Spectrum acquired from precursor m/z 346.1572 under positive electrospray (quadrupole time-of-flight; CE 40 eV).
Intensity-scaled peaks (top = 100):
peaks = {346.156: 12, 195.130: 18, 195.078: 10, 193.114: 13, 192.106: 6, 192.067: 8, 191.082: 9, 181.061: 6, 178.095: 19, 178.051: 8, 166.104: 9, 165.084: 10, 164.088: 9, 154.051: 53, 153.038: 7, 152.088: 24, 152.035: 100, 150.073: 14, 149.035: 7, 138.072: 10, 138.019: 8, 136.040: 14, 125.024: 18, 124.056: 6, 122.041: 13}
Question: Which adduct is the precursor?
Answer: [M+H]+
Question: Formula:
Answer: C18H20FN3O3
Question: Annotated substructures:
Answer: amide; methoxy; aniline nitrogen; benzene ring; pyridine; piperazine; aryl fluoride
Question: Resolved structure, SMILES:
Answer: COc1cc(=O)[nH]cc1C(=O)N1CCN(c2ccccc2F)CC1C
Question: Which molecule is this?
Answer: 5-[4-(2-fluorophenyl)-2-methylpiperazine-1-carbonyl]-4-methoxy-1,2-dihydropyridin-2-one
